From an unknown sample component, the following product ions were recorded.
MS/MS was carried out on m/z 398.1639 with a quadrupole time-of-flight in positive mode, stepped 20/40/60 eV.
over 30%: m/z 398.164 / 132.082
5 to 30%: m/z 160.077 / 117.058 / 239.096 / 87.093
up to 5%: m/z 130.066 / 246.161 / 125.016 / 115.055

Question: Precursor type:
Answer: [M+H]+
Question: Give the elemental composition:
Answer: C22H24ClN3O2
Question: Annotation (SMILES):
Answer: C(=O)(C1CCCc2cccnc21)N1CCN(C(=O)Cc2ccccc2Cl)CC1
